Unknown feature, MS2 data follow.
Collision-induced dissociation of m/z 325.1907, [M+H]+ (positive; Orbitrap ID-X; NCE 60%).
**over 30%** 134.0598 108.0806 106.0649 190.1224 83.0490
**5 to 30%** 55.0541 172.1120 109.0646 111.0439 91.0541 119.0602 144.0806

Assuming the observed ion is [M+H]+, M is 325.1907 - 1.0073 = 324.1834 Da.
13 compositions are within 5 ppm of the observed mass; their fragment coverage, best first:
C20H24N2O2 -1.1 ppm, 100%
C17H25FN2O3 -4.6 ppm, 100%
C13H21FN8O +3.7 ppm, 97%
C11H26FN6O2P -1.4 ppm, 61%
Candidate C20H24N2O2 preferred (-1.1 ppm, RDBE 10); candidates such as C17H25FN2O3 achieve the same coverage only with more heteroatom kinds.
MS2 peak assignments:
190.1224 C12H16NO+, loss of C8H9NO
172.1120 C12H14N+, loss of C8H11NO2
134.0598 C8H8NO+, loss of C12H17NO
108.0806 C7H10N+, loss of C13H15NO2
106.0649 C7H8N+, loss of C13H17NO2
83.0490 C5H7O+, loss of C15H18N2O
55.0541 C4H7+, loss of C16H18N2O2
Fragment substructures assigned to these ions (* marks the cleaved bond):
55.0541 *CCCC*
The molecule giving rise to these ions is Cc1cccc(NC(=O)CCCCC(=O)Nc2cccc(C)c2)c1 (C20H24N2O2).
